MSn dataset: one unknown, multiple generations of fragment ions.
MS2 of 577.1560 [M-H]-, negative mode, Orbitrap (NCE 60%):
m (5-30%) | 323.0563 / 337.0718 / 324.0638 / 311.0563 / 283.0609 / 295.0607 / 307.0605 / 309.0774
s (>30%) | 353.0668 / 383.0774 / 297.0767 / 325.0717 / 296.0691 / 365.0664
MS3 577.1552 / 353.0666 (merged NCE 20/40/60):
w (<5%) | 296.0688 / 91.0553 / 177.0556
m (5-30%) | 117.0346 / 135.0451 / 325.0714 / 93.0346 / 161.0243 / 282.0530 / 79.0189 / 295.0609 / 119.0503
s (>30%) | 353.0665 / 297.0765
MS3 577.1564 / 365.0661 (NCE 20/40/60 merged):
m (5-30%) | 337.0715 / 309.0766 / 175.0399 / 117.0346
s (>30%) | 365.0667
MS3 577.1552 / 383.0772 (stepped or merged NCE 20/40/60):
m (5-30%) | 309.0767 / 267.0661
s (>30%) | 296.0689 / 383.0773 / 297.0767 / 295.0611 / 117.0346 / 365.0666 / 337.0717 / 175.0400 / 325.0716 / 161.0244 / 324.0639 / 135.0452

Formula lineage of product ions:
C27H29O14-, minus C8H16O7 gives C19H13O7-
C27H29O14-, minus C7H16O7 gives C20H13O7-
C27H29O14-, minus C7H14O6 gives C20H15O8-
Q: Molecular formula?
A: C27H30O14
Q: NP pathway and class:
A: Shikimates and Phenylpropanoids; Flavonoids
Q: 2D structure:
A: CC1OC(c2c(O)c(C3OC(CO)C(O)C(O)C3O)c3oc(-c4ccc(O)cc4)cc(=O)c3c2O)C(O)C(O)C1O
Q: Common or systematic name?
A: Isoviolanthin
